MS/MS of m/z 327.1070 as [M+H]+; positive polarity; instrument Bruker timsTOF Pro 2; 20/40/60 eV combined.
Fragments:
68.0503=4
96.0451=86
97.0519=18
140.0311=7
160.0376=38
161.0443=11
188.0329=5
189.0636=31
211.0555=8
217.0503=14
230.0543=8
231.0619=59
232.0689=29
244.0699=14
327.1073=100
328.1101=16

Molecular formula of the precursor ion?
C14H14F3N4O2+
Interpreted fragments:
244.0699 C10H9F3N3O+; 232.0689 C9H9F3N3O+; 230.0543 C9H7F3N3O+
Label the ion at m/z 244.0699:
C10H9F3N3O+
Single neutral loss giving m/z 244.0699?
C4H5NO
Provide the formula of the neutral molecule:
C14H13F3N4O2
2D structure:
Cc1cc(Cn2c(=O)c3c(C(F)(F)F)cc(C)nc3n2C)on1
